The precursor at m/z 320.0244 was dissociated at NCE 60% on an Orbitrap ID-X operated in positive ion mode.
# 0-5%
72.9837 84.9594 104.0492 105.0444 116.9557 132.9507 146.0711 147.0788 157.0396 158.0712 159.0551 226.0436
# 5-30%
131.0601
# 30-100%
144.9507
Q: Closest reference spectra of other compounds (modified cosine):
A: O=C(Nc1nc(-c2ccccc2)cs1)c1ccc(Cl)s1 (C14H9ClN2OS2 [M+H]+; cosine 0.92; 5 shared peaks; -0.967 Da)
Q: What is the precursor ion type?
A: [M+H]+
Q: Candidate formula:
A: C14H10ClN3O2S
Q: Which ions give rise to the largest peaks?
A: 159.0551 C9H7N2O+, 144.9507 C5H2ClOS+, 131.0601 C8H7N2+
Q: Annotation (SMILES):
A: O=C(NCc1nccnc1-c1ccoc1)c1ccc(Cl)s1
